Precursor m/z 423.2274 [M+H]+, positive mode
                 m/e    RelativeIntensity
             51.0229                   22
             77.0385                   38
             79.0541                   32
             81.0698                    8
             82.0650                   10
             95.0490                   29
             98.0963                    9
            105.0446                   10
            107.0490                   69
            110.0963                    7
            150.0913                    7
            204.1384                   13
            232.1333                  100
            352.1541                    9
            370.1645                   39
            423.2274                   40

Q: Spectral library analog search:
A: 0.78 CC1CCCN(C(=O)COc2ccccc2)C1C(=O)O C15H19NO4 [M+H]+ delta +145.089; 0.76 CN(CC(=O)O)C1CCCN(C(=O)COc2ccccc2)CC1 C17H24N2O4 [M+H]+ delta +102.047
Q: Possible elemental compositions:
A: C25H30N2O4 (-1.0 ppm), C20H30F4N2O3 (+2.1 ppm), C26H31FN2S (+2.2 ppm), C26H26N6 (-4.2 ppm); 51 CHNOPSFCl formulas within 5 ppm
Q: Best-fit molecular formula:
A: C25H30N2O4
Q: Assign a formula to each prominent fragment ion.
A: 232.1333 C14H18NO2+, 107.0490 C7H7O+, 77.0385 C6H5+
Q: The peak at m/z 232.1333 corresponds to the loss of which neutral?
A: C11H13NO2
Q: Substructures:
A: amide; benzene ring; piperidine; pyrrolidine
Q: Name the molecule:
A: 2-PHENOXY-1-(3-{[4-(PYRROLIDINE-1-CARBONYL)PHENOXY]METHYL}PIPERIDIN-1-YL)ETHAN-1-ONE
Q: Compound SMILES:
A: O=C(COc1ccccc1)N1CCCC(COc2ccc(C(=O)N3CCCC3)cc2)C1
Q: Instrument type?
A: Orbitrap ID-X, MSn scans merged into one pseudo-MS2
Q: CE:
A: stepped or merged NCE 20/30/40/60
